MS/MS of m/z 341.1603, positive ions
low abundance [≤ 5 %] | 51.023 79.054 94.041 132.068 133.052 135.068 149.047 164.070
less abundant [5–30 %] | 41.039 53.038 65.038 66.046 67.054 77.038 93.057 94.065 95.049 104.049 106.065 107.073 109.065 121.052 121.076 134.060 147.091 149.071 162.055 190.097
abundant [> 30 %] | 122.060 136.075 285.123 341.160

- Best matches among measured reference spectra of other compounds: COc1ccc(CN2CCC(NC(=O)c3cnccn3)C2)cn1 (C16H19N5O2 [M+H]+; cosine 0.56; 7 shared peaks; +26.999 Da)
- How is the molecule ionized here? [M+H]+
- Formula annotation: C18H20N4O3
- Best-matching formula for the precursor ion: C18H21N4O3+
- Exercise: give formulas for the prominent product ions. 190.097 C10H12N3O+; 136.075 C8H10NO+; 122.060 C7H8NO+
- Which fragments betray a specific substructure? 77.038 = phenyl
- Identify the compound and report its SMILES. COc1ccc(NC(=O)Cn2c(C)cc(-c3nnc(C)o3)c2C)cc1
- Instrument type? Orbitrap ID-X, MSn scans merged into one pseudo-MS2
- Which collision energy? merged NCE 20/40/45/60
